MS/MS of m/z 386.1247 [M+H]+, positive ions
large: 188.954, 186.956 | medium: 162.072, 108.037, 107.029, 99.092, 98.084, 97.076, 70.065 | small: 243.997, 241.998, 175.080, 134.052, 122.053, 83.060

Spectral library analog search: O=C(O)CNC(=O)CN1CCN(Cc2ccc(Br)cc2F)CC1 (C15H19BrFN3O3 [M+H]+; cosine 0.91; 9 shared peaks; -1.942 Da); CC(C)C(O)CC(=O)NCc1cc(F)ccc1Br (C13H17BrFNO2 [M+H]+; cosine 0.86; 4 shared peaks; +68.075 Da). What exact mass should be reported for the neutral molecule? 385.1165. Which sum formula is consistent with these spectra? C17H25BrFN3O. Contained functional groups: amide, tertiary amine, benzene ring, piperazine, aryl fluoride, aryl bromide. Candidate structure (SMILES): c1cc(Br)cc(F)c1CN1CCN(CC(=O)NC(C)CC)CC1. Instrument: Bruker timsTOF Pro 2. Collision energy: 60 eV. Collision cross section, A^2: 184.2.
